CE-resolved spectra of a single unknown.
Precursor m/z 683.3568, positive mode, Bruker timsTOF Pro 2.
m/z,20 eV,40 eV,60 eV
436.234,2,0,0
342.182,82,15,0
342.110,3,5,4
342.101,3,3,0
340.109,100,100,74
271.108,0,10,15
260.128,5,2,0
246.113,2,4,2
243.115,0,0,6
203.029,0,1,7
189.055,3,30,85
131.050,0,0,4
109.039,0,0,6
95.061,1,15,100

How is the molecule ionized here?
[2M+H]+
Assign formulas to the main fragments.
342.182 C19H24N3O3+; 189.055 C11H9O3+; 95.061 C5H7N2+
Anyone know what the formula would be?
C19H23N3O3
Assigned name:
8-methoxy-N-[(1-methyl-1H-pyrazol-4-yl)methyl]-N-(propan-2-yl)-2H-chromene-3-carboxamide
Identify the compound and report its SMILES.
COc1cccc2c1OCC(C(=O)N(Cc1cnn(C)c1)C(C)C)=C2
